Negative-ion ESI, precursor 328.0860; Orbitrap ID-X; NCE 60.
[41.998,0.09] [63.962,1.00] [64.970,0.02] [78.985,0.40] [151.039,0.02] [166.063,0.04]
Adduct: [M-H]-
Formula: C14H19NO6S
Fragments: 78.985 CH3O2S-; 63.962 O2S-; 41.998 CNO-
Groups: amide, sulfone, methoxy, benzene ring
Smiles: COc1cc(C(=O)NC2CCS(=O)(=O)C2)cc(OC)c1OC
